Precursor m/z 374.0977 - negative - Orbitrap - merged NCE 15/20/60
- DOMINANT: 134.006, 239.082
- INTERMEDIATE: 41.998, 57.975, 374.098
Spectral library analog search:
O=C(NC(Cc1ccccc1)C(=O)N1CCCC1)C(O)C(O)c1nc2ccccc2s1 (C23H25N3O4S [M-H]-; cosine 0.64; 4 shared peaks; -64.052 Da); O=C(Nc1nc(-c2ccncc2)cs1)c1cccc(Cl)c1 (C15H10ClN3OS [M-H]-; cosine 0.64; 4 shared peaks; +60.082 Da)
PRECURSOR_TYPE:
[M-H]-
Which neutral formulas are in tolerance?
C21H14F5N (+0.9 ppm), C21H17N3O2S (+2.2 ppm), C9H18F5N3O7 (-4.0 ppm), C11H20F6NO4P (+4.2 ppm); 60 CHNOPSFCl formulas within 5 ppm
Identify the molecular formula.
C21H17N3O2S
Peak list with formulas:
239.082 C14H11N2O2-; 134.006 C7H4NS-; 41.998 CNO-
Q: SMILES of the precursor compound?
O=C(NCCNC(=O)c1cccc2ccccc12)c1nc2ccccc2s1
